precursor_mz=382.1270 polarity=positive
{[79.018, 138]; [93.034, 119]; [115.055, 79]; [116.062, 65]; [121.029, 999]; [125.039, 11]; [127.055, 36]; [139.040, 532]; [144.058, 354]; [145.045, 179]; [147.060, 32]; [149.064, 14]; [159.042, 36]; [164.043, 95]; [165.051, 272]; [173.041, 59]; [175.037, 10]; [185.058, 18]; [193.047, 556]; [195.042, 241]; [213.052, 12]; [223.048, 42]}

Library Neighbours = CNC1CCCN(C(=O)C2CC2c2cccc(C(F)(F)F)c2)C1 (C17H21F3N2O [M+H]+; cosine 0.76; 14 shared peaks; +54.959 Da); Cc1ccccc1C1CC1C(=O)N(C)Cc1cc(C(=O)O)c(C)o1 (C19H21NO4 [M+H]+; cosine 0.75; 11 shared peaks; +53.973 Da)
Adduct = [M+H]+
Candidate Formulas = C14H24FN3O4S2 (+1.3 ppm), C14H24NO9P (+2.2 ppm), C19H18F3NO4 (+2.4 ppm), C9H25ClFN7O2S2 (+3.5 ppm), C13H20FN3O9 (+3.6 ppm); 122 CHNOPSFCl formulas within 10 ppm
Formula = C19H18F3NO4
Fragments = 195.042 C11H6F3+; 165.051 C10H7F2+; 164.043 C10H6F2+; 145.045 C10H6F+; 139.040 C7H7O3+; 121.029 C7H5O2+; 116.062 C9H8+; 79.018 C5H3O+
Rdbe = 10
Smiles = Cc1oc(CN(C)C(=O)C2CC2c2ccccc2C(F)(F)F)cc1C(=O)O
Instrument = Bruker timsTOF Pro 2
Collision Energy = 60 eV
Ccs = 183.4
